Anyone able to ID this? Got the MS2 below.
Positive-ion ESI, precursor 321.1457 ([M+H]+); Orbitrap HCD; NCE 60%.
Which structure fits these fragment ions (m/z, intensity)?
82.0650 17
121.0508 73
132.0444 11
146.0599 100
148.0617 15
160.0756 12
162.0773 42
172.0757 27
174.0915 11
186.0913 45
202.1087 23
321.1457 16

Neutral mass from [M+H]+: 321.1457 - 1.0073 = 320.1384 Da.
There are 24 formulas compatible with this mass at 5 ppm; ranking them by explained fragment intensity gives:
C17H16N6O -0.4 ppm, 100%
C14H17FN6O2 -4.0 ppm, 100%
C16H20N2O5 +3.8 ppm, 59%
C9H18ClFN10 -1.3 ppm, 52%
Tie-break: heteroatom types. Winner C17H16N6O (-0.4 ppm, RDBE 13); runner-up C14H17FN6O2 needs more element kinds.
Observed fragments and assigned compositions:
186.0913 C12H12NO+, loss of C5H5N5
172.0757 C11H10NO+, loss of C6H7N5
162.0773 C7H8N5+, loss of C10H9NO
146.0599 C9H8NO+, loss of C8H9N5
121.0508 C5H5N4+, loss of C12H12N2O
Final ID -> c1ccc2oc(C3CCCN(c4ccc5nncn5n4)C3)nc2c1 | C17H16N6O
